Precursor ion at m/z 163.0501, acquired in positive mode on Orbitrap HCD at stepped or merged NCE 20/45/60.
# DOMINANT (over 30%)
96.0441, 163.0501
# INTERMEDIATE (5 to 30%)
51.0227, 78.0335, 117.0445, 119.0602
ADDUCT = [M+H]+
FORMULA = C8H6N2O2
SMILES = O=C(O)c1cccc2nccn12
